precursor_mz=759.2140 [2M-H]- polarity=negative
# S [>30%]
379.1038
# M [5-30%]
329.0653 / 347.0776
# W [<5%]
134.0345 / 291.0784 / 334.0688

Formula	C17H15F3N4O3
Instrument	Bruker timsTOF Pro 2
Collision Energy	20/40/60 eV combined
Ccs	272.1
